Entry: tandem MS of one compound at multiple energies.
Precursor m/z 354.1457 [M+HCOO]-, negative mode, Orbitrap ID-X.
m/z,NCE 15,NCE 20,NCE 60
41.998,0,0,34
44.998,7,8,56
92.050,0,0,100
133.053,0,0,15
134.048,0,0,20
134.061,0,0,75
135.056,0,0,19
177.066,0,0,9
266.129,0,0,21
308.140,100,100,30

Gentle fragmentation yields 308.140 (C18H18N3O2-) as the main ion, while stronger fragmentation makes 92.050 (C6H6N-) the main ion.
Question: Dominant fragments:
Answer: 308.140 C18H18N3O2-, 266.129 C16H16N3O-, 135.056 C7H7N2O-, 134.061 C8H8NO-, 134.048 C7H6N2O-, 133.053 C8H7NO-, 92.050 C6H6N-, 41.998 CNO-
Question: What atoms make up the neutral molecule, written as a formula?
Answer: C18H19N3O2
Question: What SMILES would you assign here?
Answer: C(=O)(NCc1ccc(C2CC2)nc1)c1ccc(NC(C)=O)cc1
